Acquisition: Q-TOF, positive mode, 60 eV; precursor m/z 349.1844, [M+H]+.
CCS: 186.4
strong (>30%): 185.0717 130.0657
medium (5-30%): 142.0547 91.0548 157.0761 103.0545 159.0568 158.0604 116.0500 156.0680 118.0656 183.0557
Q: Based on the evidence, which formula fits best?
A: C18H22F2N4O
Q: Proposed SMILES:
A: Cc1ccccc1-n1cc(C(=O)NC2CCN(CC(F)F)CC2)cn1
